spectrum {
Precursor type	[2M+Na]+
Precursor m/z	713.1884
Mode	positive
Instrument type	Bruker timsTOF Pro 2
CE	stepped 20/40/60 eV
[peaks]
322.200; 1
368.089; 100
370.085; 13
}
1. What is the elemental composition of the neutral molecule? C16H16ClN5O2
